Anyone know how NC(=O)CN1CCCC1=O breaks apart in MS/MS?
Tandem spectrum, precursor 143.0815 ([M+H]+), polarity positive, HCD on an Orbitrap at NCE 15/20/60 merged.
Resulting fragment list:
MAJOR (30-100%) at m/z 70.0649 [C4H8N+] / 98.0598 [C5H8NO+] / 126.0548 [C6H8NO2+].
MODERATE (5-30%) at m/z 41.0385 [C3H5+] / 69.0333 [C4H5O+].
MINOR (0-5%) at m/z 68.0493 [C4H6N+] / 143.0815 [C6H11N2O2+].
